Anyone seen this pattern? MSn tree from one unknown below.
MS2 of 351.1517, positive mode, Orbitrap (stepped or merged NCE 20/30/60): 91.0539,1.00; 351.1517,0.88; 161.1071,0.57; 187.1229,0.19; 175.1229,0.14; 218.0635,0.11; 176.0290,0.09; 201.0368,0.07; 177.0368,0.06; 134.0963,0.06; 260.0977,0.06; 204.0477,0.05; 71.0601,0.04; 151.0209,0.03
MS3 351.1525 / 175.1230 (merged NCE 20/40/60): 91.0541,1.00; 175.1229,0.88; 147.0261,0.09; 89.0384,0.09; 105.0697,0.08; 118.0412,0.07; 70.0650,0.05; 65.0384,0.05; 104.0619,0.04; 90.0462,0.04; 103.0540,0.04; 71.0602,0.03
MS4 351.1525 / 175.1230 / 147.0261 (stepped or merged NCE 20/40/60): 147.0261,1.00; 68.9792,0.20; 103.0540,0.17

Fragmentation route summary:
C21H23N2OS+, minus C10H8OS gives C11H15N2+
Adduct	[M+H]+
Formula	C21H22N2OS
Name	3-(4-benzylpiperazin-1-yl)-6-methyl-4H-thiochromen-4-one
Smiles	Cc1ccc2scc(N3CCN(Cc4ccccc4)CC3)c(=O)c2c1
